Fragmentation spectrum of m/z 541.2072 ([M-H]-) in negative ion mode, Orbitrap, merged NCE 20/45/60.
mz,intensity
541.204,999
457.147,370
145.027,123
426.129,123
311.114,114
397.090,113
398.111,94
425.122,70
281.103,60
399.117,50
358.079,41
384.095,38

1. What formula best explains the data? C28H29F3N4O4
2. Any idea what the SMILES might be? Cc1ncc(NC(=O)c2cccc(C(F)(F)F)c2)cc1-c1cnc(OC2CCOCC2)c(N2CCOCC2)c1
